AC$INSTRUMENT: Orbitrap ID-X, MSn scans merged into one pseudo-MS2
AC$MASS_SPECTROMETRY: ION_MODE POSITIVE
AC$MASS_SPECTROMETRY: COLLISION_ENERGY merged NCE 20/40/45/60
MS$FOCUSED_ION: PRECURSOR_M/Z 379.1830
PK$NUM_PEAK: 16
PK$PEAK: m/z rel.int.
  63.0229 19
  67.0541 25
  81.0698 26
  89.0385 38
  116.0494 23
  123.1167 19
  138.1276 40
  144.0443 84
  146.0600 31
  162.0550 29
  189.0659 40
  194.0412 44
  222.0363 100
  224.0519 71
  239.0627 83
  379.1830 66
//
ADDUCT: [M+H]+
FORMULA: C20H24F2N2O3
FRAGMENTS: 239.0627 C11H9F2N2O2+; 224.0519 C11H8F2NO2+; 222.0363 C11H6F2NO2+; 194.0412 C10H6F2NO+; 144.0443 C9H6NO+
CLASS: Quinolines and derivatives / Quinoline carboxamides
GROUPS: amide, alcohol, benzene ring, pyridine
NAME: HPGDS inhibitor 2
SMILES: CC(C)(O)C1CCC(NC(=O)c2cnc3cc(OC(F)F)ccc3c2)CC1
